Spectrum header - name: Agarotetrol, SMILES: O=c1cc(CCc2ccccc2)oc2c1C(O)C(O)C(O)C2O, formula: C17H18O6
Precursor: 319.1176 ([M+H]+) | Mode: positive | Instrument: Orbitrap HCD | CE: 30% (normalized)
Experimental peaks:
medium [5-30%] | 91.0542 [C7H7+], 105.0698 [C8H9+], 164.0468 [C9H8O3+], 227.1069 [C15H15O2+]
large [above 30% of base peak] | 255.1015 [C16H15O3+], 283.0967 [C17H15O4+], 301.1072 [C17H17O5+]
